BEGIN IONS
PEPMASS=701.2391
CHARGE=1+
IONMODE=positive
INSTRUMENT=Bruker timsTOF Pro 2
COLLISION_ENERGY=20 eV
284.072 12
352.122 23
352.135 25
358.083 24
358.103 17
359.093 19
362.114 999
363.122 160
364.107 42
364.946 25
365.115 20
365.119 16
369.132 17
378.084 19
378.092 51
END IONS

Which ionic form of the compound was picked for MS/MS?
[2M+Na]+
Best-fit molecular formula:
C15H21N3O4S
Top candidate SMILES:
COC(=O)c1c(C)nsc1NC(=O)N1CCCOC2CCCC21
